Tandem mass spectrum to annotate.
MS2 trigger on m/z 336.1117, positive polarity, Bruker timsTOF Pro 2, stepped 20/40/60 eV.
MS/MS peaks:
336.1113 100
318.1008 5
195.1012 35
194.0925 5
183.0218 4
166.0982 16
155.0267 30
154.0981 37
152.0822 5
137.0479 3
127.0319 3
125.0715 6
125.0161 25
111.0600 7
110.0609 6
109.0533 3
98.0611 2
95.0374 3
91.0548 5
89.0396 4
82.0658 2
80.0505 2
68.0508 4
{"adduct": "[M+H]+", "neutral_mass": "335.1037", "formula": "C16H18ClN3O3", "rdbe": "9", "groups": "amide; benzene ring; pyrrolidine; aryl chloride", "smiles": "C(Oc1ccc(Cl)cc1C)C(=O)N1CCC(c2nc(C)no2)C1"}
